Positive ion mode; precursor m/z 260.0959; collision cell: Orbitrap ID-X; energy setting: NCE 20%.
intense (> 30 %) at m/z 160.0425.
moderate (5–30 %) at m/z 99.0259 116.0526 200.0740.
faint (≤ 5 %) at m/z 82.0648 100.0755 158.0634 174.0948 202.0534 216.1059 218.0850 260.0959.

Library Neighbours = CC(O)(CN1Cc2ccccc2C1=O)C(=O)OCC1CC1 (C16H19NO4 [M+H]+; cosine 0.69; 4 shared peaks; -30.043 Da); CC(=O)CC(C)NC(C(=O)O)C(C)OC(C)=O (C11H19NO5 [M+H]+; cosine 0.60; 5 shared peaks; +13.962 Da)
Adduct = [M+H]+
Neutral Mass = 259.0878
Candidate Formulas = C11H15ClFN3O (-0.6 ppm), C9H11F2N5O2 (+2.1 ppm), C11H17NO4S (+3.1 ppm), C7H16F2N3O3P (-4.3 ppm); 12 CHNOPSFCl formulas within 5 ppm
Formula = C11H17NO4S
Precursor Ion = C11H18NO4S+
Fragments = 160.0425 C6H10NO2S+; 116.0526 C5H10NS+; 99.0259 C5H7S+
Smiles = C(O)C1CC(SC(C)=O)CN1C(=O)OCC=C
